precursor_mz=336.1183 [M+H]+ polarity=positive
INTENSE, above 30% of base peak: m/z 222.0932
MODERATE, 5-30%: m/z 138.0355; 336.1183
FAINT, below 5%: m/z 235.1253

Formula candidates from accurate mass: C16H18FN3O2S (+1.9 ppm), C15H20ClF2NO3 (+3.1 ppm), C14H20F2NO4P (+3.6 ppm), C12H24ClF2NO3S (-6.9 ppm), C11H16F3N7S (-8.9 ppm); 69 CHNOPSFCl formulas within 10 ppm. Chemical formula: C16H18FN3O2S. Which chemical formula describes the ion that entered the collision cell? C16H19FN3O2S+. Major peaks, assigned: 222.0932 C12H13FNO2+; 138.0355 C7H5FNO+. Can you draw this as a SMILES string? CC(C)CC(=O)Nc1ccc(C(=O)N(C)c2nccs2)cc1F. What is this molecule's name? 3-fluoro-N-methyl-4-(3-methylbutanamido)-N-(1,3-thiazol-2-yl)benzamide. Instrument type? Bruker timsTOF Pro 2. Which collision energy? 20 eV. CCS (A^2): 185.6.
